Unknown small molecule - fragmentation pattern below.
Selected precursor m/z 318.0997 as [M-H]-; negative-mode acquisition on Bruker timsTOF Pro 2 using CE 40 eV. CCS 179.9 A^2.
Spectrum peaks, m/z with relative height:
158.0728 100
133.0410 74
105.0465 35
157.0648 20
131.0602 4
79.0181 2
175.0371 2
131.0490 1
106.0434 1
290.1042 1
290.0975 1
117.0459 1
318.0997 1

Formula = C17H13N5O2
Smiles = O=C(Nc1ccc(-n2ccnc2)cc1)c1cn[nH]c1-c1ccco1
